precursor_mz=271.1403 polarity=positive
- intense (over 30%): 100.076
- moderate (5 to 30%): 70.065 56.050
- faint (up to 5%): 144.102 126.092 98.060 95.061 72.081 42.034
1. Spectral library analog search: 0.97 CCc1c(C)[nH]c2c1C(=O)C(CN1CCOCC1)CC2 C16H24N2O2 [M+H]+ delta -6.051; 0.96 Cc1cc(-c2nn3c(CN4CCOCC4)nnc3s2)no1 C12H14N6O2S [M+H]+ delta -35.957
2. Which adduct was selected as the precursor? [M+H]+
3. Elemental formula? C11H18N4O4
4. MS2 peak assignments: 100.076 C5H10NO+, 70.065 C4H8N+, 56.050 C3H6N+
5. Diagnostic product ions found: 100.076 = methylene-morpholinium
6. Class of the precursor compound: Organoheterocyclic compounds > Azoles > Imidazoles
7. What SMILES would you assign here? Cc1ncc([N+](=O)[O-])n1CC(O)CN1CCOCC1
8. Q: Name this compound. Morinidazole (R enantiomer)
9. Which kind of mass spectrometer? Orbitrap ID-X
10. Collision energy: 60% (normalized)
